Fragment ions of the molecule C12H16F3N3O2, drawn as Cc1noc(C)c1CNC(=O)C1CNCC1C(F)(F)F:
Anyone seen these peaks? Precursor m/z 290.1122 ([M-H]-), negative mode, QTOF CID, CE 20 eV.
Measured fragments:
strong (>30%): 121.041 141.047
medium (5-30%): 140.039 161.054 230.094 250.100 270.106
weak (<5%): 112.020 119.026 181.057 203.084 251.107
